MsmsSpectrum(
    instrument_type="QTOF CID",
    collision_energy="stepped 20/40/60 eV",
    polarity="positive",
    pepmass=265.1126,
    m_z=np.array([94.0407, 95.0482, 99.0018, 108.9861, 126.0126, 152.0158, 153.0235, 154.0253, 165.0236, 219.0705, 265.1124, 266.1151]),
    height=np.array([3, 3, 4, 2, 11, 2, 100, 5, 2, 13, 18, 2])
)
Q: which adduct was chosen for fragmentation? [M+H]+. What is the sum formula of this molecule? C12H16N4OS. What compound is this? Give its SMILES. CCOC1CC(CSc2nc3ncncc3[nH]2)C1.
